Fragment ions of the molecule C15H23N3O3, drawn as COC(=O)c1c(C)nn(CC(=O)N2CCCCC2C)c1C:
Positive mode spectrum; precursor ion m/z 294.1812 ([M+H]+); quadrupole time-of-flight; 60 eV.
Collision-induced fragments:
[167.082:100] C8H11N2O2+
[151.051:12] C7H7N2O2+
[138.056:65] C7H8NO2+
[135.056:94] C7H7N2O+
[112.113:12] C7H14N+
[109.077:12] C6H9N2+
[108.045:36] C6H6NO+
[107.061:22] C6H7N2+
[106.029:15] C6H4NO+
[98.097:27] C6H12N+
[98.060:15] C5H8NO+
[96.045:52] C5H6NO+
[80.050:39] C5H6N+
[77.039:14]
[72.045:23] C3H6NO+
[68.050:22] C4H6N+
Collision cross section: 173.2
